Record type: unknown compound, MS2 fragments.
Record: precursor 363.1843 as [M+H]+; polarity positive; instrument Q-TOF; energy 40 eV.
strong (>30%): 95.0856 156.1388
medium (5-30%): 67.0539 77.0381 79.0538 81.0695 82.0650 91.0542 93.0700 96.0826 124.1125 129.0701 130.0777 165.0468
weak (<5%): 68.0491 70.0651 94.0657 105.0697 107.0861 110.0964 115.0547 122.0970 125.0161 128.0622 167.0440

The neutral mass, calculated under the [M+H]+ assumption, is 363.1843 - 1.0073 = 362.1770 Da.
Of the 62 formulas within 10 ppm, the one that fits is C20H27ClN2O2 (+2.5 ppm, RDBE 8).
Identify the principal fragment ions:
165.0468 C10H10Cl+, loss of C10H18N2O2
156.1388 C9H18NO+, loss of C11H10ClNO
130.0777 C10H10+, loss of C10H18ClN2O2
129.0701 C10H9+, loss of C10H19ClN2O2
124.1125 C8H14N+, loss of C12H14ClNO2
96.0826 C6H10N+, loss of C14H18ClNO2
95.0856 C7H11+, loss of C13H17ClN2O2
79.0538 C6H7+, loss of C14H21ClN2O2
67.0539 C5H7+, loss of C15H21ClN2O2
Verdict: c1cc(Cl)cc(C2CC(NC(=O)N3CC(COC)(C4CCC4)C3)C2)c1 (formula C20H27ClN2O2).
